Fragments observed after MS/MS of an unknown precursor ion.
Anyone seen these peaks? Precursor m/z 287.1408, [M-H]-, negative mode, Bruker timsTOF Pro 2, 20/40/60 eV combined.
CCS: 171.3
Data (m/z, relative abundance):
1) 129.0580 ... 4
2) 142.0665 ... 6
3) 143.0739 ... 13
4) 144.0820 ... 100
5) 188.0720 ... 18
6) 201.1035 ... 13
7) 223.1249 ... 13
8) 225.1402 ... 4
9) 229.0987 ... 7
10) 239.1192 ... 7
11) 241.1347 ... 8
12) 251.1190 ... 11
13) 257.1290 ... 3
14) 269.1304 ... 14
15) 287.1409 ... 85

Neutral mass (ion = [M-H]-): 287.1408 + 1.0073 = 288.1481 Da.
Mass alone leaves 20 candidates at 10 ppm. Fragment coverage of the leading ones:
C7H22FN6O3P +2.0 ppm, 91%
C16H20N2O3 +2.4 ppm, 93%
C10H21N6O2P +6.0 ppm, 75%
C9H17FN8O2 +7.7 ppm, 74%
Record: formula C16H20N2O3; mass accuracy +2.4 ppm; RDBE 8; chosen by fragment support.
Identify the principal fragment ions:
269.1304 C16H17N2O2-, loss of water (H2O)
251.1190 C16H15N2O-, loss of two waters (H4O2)
241.1347 C15H17N2O-, loss of CH2O2
239.1192 C15H15N2O-, loss of CH4O2
229.0987 C13H13N2O2-, loss of C3H6O
223.1249 C15H15N2-, loss of CH4O3
201.1035 C12H13N2O-, loss of C4H6O2
144.0820 C10H10N-, loss of C6H9NO3
143.0739 C10H9N-, loss of C6H10NO3
The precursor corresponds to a C16H20N2O3 species with structure Cc1ccc2[nH]c(C(=O)N3CC(O)CC3CO)cc2c1C.
